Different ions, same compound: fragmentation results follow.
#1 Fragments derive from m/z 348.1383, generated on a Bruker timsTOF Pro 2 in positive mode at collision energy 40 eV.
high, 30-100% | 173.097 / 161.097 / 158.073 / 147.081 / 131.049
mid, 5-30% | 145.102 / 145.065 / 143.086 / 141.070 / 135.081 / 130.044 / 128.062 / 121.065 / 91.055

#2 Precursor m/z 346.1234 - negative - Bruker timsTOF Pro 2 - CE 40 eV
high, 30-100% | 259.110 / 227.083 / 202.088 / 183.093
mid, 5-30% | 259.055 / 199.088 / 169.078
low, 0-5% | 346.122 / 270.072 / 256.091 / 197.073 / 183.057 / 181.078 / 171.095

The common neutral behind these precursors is 347.1310 from 348.1383 as [M+H]+; 347.1307 from 346.1234 as [M-H]-.
FORMULA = C17H21N3O3S
FRAGMENTS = from the [M-H]- precursor, 259.055 C13H11N2O2S-, 202.088 C12H12NO2-
SMILES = CCc1nnc(NC(=O)C2(c3ccccc3OC)CCOCC2)s1
NAME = N-(5-ethyl-1,3,4-thiadiazol-2-yl)-4-(2-methoxyphenyl)oxane-4-carboxamide
